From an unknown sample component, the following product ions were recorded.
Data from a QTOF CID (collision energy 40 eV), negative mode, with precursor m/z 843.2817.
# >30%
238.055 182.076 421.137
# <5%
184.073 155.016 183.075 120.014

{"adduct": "[2M-H]-", "neutral_mass": "422.1446", "precursor_ion": "C38H51N8O6S4-", "fragments": "421.137 C19H25N4O3S2-; 182.076 C8H12N3S-; 155.016 C7H7O2S-", "formula": "C19H26N4O3S2", "rdbe": "9", "groups": "sulfone; urea; benzene ring", "smiles": "O=C(NCCCS(=O)(=O)Cc1ccccc1)Nc1nnc(C2CCCCC2)s1"}
